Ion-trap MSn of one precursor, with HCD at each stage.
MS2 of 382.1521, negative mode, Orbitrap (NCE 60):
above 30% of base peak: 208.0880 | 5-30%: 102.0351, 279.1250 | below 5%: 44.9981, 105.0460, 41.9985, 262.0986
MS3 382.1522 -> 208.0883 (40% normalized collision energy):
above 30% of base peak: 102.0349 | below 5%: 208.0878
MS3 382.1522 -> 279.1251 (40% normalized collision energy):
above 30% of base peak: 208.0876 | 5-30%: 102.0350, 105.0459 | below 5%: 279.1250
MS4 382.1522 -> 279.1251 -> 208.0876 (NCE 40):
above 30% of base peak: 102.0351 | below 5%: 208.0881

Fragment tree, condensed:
C19H20N5O4- -(C6H10N2O4)-> C13H10N3-
C19H20N5O4- -(C3H5NO3)-> C16H15N4O- -(C3H5NO)-> C13H10N3-
1. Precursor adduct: [M+HCOO]-
2. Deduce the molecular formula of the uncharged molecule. C18H19N5O2
3. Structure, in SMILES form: CNC(=O)NCCC(=O)Nc1ccc(-n2ncc3ccccc32)cc1
